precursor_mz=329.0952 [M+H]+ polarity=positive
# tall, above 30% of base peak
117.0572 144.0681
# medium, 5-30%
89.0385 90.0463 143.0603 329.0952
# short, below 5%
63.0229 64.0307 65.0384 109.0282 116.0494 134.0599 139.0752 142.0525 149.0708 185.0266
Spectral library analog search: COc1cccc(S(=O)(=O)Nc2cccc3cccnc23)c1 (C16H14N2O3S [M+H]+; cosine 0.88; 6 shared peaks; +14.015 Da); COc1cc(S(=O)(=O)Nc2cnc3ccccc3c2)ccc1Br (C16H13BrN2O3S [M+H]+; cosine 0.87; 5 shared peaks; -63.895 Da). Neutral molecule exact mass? 328.0882. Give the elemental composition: C17H16N2O3S. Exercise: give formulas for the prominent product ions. 185.0266 C8H9O3S+; 144.0681 C9H8N2+; 143.0603 C9H7N2+; 90.0463 C7H6+; 89.0385 C7H5+. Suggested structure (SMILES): c1cc(S(=O)(=O)Nc2cccc3cccnc23)ccc1OCC. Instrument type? Orbitrap ID-X, MSn scans merged into one pseudo-MS2. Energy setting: merged NCE 20/30/40/60.
